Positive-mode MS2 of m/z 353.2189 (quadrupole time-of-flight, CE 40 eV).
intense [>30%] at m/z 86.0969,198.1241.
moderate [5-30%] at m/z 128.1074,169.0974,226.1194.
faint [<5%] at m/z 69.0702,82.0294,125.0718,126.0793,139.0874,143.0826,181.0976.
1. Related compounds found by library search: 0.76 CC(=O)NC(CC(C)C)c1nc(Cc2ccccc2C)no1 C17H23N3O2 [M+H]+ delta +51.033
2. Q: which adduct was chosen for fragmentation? [M+H]+
3. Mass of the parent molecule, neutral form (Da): 352.2111
4. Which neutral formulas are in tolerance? C17H28N4O4 (+1.6 ppm), C10H25F5N8 (-1.7 ppm), C10H25FN10O3 (+6.0 ppm); 31 CHNOPSFCl formulas within 10 ppm
5. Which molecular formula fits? C17H28N4O4
6. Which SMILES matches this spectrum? CC(=O)NC(C(=O)N1CC(OCc2nnc(C(C)C)o2)C1)C(C)(C)C
